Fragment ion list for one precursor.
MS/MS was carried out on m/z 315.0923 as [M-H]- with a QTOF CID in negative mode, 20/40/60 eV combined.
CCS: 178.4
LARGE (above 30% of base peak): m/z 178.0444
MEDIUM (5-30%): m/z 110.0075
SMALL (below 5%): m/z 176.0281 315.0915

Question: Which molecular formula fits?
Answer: C15H16N4O2S
Question: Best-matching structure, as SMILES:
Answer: Cc1nc(N)c2c(C)c(C(=O)NCCc3ccco3)sc2n1
